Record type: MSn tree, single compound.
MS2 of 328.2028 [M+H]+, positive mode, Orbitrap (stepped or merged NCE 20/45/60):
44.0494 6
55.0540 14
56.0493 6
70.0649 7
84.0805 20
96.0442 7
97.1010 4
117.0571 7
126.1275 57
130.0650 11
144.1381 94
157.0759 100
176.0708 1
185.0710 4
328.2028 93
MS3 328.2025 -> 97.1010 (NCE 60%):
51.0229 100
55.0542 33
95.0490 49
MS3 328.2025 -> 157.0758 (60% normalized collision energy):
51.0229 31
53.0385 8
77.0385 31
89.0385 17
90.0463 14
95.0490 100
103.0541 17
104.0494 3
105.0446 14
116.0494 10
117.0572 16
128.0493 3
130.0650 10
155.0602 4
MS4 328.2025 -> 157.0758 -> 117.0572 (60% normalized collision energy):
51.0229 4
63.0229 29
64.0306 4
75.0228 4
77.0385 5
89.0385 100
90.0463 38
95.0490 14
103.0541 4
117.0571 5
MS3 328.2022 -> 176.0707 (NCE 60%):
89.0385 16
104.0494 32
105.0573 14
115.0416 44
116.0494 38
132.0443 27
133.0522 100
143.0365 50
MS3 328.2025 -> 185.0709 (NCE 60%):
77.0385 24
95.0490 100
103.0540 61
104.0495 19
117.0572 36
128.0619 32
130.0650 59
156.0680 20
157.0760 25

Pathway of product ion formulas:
C19H26N3O2+ -(C12H13N3O2)-> C7H13+
C19H26N3O2+ -(C9H17NO2)-> C10H9N2+ -(C2H2N)-> C8H7N+
C19H26N3O2+ -(C8H17NO)-> C11H9N2O+
Anyone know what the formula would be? C19H25N3O2
Connectivity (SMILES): CCC1(CO)CCN(C(=O)Cc2ccn(-c3ccccc3)n2)CC1
